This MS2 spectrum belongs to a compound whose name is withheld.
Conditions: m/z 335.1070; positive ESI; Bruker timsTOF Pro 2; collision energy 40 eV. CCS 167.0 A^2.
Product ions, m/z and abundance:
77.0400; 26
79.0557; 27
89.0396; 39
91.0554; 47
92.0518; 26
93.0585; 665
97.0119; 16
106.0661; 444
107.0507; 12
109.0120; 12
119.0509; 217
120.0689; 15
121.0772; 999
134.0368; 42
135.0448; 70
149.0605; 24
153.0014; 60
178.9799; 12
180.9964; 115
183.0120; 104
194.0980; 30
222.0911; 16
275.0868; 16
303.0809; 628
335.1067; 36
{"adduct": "[M+H]+", "neutral_losses": "CH4O (methanol) to 303.0809", "formula": "C16H18N2O4S", "groups": "ester; methoxy; sulfonamide; benzene ring; pyridine", "smiles": "COC(=O)c1cccc(S(=O)(=O)NCc2ccc(C)nc2)c1C"}
